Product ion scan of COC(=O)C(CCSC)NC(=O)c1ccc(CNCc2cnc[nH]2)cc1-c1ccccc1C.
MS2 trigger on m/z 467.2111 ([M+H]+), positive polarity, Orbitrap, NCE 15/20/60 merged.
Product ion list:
[81.045,252]
[135.044,89]
[179.086,119]
[194.097,316]
[207.081,759]
[218.097,191]
[224.108,999]
[387.175,312]
